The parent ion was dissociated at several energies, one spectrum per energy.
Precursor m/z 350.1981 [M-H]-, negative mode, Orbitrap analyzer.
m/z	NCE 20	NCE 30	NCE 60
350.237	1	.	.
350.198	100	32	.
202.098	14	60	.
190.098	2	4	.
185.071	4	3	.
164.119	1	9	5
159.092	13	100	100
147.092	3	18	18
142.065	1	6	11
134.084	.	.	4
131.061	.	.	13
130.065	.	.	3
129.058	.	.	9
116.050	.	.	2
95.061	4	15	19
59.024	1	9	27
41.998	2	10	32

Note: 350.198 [C20H24N5O-] is the top peak at low CE, replaced by 159.092 [C10H11N2-] once the energy is high.
fragments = 202.098 C11H12N3O-; 159.092 C10H11N2-; 147.092 C9H11N2-; 142.065 C10H8N-; 131.061 C8H7N2-; 95.061 C5H7N2-; 59.024 CH3N2O-; 41.998 CNO-
formula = C20H25N5O
name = 2-(3,5-dimethyl-1H-pyrazol-4-yl)-N-[2-(1H-indol-3-yl)ethyl]pyrrolidine-1-carboxamide
smiles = Cc1n[nH]c(C)c1C1CCCN1C(=O)NCCc1c[nH]c2ccccc12
